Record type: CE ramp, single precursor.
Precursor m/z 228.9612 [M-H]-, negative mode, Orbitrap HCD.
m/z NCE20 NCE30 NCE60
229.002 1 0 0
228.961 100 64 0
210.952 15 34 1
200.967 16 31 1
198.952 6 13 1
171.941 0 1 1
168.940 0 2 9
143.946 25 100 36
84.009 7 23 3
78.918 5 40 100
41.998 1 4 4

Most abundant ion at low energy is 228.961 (C7H6BrN2O2-); at high energy it is 78.918 (Br-).
Fragments	210.952 C7H4BrN2O-; 200.967 C6H6BrN2O-; 198.952 C6H4BrN2O-; 143.946 C4H3BrN-; 84.009 C3H2NO2-; 78.918 Br-
Formula	C7H7BrN2O2
Smiles	O=C1NCC(O)n2cc(Br)cc21
Name	Mukanadin C
Reported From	Agelas nakamurai
